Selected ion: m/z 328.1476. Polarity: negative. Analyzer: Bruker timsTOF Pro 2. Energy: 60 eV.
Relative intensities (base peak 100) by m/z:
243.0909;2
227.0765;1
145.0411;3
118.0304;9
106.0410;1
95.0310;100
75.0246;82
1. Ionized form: [M-H]-
2. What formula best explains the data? C18H20FN3O2
3. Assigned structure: CC(C)NC(=O)NCc1cccc(NC(=O)c2cccc(F)c2)c1
